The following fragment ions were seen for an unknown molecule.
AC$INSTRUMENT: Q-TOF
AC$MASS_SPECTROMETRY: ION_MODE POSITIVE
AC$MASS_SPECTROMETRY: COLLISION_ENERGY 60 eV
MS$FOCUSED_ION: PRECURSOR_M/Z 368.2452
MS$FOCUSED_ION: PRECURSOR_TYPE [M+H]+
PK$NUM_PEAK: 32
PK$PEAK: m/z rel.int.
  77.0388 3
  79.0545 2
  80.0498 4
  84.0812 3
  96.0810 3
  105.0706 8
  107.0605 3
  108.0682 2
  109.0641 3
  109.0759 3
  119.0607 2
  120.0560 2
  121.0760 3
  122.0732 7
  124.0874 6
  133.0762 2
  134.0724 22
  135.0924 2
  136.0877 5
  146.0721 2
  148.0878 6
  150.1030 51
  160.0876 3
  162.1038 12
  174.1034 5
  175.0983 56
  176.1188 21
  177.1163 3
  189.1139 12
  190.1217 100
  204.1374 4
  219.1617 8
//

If [M+H]+ is correct, the neutral compound is 368.2452 - 1.0073 = 367.2379 Da.
Mass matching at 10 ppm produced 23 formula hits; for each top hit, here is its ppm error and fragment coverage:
C18H30FN5O2 -1.2 ppm, 100%
C21H29N5O +1.9 ppm, 100%
C19H34N3O2P -2.6 ppm, 100%
Coverage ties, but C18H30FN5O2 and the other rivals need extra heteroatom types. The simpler C21H29N5O is right (+1.9 ppm; RDBE 10).
Product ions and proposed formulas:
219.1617 C12H19N4+, loss of C9H11NO
190.1217 C12H16NO+, loss of C9H14N4
189.1139 C10H13N4+, loss of C11H17NO
176.1188 C10H14N3+, loss of C11H16N2O
175.0983 C9H11N4+, loss of C12H19NO
162.1038 C9H12N3+, loss of C12H18N2O
150.1030 C8H12N3+, loss of C13H18N2O
134.0724 C7H8N3+, loss of C14H22N2O
105.0706 C8H9+, loss of C13H21N5O
Fragment-to-structure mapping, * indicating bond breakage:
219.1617 *C(C)N1CCN(c2cc(C3CC3)n[nH]2)CC1
189.1139 *N1CCN(c2cc(C3CC3)n[nH]2)CC1
176.1188 *CCN(CC*)c1cc(C2CC2)n[nH]1
175.0983 *c1cc(N2CCN(C(*)C)CC2)[nH]n1
Assigned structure Cc1ccccc1CNC(=O)C(C)N1CCN(c2cc(C3CC3)n[nH]2)CC1; molecular formula C21H29N5O.
